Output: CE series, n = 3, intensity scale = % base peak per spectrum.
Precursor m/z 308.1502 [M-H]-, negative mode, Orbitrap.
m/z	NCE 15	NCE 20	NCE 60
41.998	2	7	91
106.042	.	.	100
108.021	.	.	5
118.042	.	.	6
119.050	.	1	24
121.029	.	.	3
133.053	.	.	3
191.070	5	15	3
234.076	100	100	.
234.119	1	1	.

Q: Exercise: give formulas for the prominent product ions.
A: 191.070 C11H11O3-, 119.050 C8H7O-, 106.042 C7H6O-, 41.998 CNO-
Q: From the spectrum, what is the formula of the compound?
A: C16H23NO5
Q: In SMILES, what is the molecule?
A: CCOc1ccc(CC(NC(=O)OC(C)(C)C)C(=O)O)cc1
